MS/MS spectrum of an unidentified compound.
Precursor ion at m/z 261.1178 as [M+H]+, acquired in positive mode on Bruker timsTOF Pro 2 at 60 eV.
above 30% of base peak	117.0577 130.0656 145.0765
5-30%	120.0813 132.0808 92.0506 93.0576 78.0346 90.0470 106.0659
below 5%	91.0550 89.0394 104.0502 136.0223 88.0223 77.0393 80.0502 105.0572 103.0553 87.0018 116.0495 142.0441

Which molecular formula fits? C13H16N4S. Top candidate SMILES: CCc1nsc(N2CCC(c3ccccn3)C2)n1.
